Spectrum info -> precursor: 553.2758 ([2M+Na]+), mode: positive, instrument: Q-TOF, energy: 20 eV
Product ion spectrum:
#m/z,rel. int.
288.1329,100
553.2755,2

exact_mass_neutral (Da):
265.1426
Q: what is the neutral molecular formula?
C13H19N3O3
What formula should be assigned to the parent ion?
C26H38N6NaO6+
